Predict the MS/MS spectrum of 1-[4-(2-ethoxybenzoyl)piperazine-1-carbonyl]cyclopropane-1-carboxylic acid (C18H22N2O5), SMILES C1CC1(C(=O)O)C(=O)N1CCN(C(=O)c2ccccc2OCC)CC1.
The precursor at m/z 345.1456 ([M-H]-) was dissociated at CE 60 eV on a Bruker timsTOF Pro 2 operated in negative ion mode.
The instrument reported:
strong (>30%): 133.065 132.082 130.067 110.060 105.071 93.035 83.051
medium (5-30%): 256.135 212.111 198.092 184.076 162.055 136.041 117.058 116.051 97.066 81.036
